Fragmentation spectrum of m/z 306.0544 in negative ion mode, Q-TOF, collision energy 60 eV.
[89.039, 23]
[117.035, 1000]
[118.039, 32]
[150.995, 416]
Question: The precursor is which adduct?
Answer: [M-H]-
Question: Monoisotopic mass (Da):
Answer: 307.0611
Question: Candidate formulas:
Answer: C15H14ClNO4 (+1.8 ppm), C6H13ClF3N7S (+7.5 ppm), C10H20ClF2NOS2 (-8.5 ppm); 63 CHNOPSFCl formulas within 10 ppm
Question: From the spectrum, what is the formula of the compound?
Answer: C15H14ClNO4
Question: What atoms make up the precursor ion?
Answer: C15H13ClNO4-
Question: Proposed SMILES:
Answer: C1CC1C(C)(NC(=O)c1oc2ccccc2c1Cl)C(=O)O
Question: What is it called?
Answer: 2-[(3-chloro-1-benzofuran-2-yl)formamido]-2-cyclopropylpropanoic acid
